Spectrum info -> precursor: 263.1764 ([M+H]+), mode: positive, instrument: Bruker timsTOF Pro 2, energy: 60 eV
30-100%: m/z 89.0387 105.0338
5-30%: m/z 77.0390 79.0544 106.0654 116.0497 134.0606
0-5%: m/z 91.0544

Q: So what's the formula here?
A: C15H22N2O2
Q: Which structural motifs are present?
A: amide; primary amine; benzene ring; piperidine
Q: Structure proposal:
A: c1(C(=O)N2CCCC(OCC)C2)ccc(CN)cc1
